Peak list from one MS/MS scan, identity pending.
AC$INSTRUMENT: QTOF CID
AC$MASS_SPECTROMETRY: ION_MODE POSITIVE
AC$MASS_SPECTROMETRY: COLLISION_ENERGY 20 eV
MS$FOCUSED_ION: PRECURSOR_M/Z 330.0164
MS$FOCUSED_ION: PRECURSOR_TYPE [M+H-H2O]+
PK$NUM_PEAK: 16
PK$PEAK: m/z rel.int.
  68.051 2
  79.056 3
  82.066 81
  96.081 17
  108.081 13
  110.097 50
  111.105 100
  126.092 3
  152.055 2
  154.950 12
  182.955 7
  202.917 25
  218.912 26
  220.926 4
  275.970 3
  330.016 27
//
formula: C13H18BrNO3S
smiles: OC(C)(C)CN(C1CC1)S(=O)(=O)c1ccccc1Br
